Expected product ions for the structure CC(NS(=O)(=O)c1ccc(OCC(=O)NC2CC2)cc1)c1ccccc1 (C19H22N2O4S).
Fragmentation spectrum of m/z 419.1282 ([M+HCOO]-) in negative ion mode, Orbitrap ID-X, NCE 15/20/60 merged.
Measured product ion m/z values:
63.9617 (18, O2S-), 77.9647 (11, NO2S-), 79.9566 (4, O3S-), 93.0337 (20, C6H5O-), 108.0208 (21), 118.0653 (39, C8H8N-), 155.9875 (22, C6H4O3S-), 196.0753 (34), 260.0368 (15), 276.0688 (8, C14H14NO3S-), 315.1162 (5, C17H19N2O2S-), 373.1211 (100, C19H21N2O4S-)
